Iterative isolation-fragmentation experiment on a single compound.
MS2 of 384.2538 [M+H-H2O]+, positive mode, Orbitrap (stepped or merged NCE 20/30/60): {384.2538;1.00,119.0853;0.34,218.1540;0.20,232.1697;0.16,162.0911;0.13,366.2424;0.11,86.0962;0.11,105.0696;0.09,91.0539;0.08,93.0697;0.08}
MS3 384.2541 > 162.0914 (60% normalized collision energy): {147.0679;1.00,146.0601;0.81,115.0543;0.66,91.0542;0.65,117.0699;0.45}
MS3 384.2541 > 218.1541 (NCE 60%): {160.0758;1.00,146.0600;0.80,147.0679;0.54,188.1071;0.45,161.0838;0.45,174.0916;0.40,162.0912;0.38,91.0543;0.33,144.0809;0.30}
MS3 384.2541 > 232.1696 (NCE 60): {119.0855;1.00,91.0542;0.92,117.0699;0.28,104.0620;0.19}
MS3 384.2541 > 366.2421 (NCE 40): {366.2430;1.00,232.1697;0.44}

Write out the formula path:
C24H34NO3+ -(H2O)-> C24H32NO2+
FORMULA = C24H35NO4
SMILES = CC1=CC2C=C(C)C(C)C3C(CC(C)C)NC(=O)C23OC(=O)C=CCC(O)CC1
